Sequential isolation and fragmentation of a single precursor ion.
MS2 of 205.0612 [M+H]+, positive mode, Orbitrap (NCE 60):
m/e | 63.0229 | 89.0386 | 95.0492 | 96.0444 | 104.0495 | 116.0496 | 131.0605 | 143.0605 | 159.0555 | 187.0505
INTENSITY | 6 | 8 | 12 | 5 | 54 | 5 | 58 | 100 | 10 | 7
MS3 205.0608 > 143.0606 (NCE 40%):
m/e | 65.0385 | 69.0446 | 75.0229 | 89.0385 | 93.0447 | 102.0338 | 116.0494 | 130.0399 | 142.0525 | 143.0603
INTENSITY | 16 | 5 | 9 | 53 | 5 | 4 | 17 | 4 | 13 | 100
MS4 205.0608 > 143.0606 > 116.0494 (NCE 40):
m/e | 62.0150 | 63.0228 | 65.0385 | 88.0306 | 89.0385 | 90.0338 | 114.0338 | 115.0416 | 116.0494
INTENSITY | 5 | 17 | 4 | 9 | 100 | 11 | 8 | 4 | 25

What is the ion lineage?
C10H9N2O3+ -(CH2O3)-> C9H7N2+ -(CHN)-> C8H6N+
formula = C10H8N2O3
smiles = O=C(O)c1cc(-n2ccnc2)ccc1O
